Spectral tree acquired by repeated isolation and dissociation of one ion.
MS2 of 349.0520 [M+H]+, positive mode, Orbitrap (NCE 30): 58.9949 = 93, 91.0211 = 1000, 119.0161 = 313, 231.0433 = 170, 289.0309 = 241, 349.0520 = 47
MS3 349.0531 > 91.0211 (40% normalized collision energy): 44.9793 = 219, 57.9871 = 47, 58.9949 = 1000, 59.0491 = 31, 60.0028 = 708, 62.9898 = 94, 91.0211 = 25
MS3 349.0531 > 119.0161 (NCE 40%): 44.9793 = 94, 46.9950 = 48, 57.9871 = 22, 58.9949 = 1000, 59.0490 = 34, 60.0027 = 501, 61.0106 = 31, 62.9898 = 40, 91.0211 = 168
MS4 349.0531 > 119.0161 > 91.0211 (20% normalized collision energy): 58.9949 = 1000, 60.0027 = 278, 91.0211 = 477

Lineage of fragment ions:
C15H14ClN4O2S+ -(C12H7ClN4O)-> C3H7OS+
C15H14ClN4O2S+ -(C11H7ClN4)-> C4H7O2S+ -(CO)-> C3H7OS+
formula	C15H13ClN4O2S
smiles	COC(=O)C(C)Sc1ccc2nnc(-c3ccc(Cl)cc3)n2n1
